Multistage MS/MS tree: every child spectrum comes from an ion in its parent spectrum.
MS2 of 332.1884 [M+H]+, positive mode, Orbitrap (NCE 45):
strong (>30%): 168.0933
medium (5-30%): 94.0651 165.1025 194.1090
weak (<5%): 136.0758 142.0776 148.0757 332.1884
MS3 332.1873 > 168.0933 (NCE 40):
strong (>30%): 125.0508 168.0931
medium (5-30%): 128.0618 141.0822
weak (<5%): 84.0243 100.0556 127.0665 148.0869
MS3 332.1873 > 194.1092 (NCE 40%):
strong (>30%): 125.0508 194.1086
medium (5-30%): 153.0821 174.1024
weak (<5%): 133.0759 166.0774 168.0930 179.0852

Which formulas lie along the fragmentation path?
C17H23FN5O+ -(C9H12N2O)-> C8H11FN3+
C17H23FN5O+ -(C7H10N2O)-> C10H13FN3+
Formula: C17H22FN5O
Molecular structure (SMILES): Cc1nc(C)c(F)c(N2CCN(Cc3ccn(C)c(=O)c3)CC2)n1
Assigned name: 4-{[4-(5-fluoro-2,6-dimethylpyrimidin-4-yl)piperazin-1-yl]methyl}-1-methyl-1,2-dihydropyridin-2-one
